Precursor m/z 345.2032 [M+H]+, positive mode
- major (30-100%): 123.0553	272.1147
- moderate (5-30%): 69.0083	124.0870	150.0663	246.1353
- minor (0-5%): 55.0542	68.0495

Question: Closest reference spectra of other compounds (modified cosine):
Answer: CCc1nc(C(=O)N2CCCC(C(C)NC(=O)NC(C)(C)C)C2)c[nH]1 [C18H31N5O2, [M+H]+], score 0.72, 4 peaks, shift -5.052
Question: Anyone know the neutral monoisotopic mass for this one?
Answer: 344.1961
Question: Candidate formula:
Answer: C17H24N6O2
Question: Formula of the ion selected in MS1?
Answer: C17H25N6O2+
Question: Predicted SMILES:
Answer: Cc1nc(-n2nc(C3CC3)cc2NC(=O)NC(C)(C)C)[nH]c(=O)c1C
Question: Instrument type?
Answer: Orbitrap ID-X
Question: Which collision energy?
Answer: merged NCE 15/20/60
